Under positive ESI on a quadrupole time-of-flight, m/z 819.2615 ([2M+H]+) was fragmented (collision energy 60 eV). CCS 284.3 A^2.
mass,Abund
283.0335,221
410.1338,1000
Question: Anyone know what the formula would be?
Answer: C19H18F3N3O4
Question: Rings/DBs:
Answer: 11
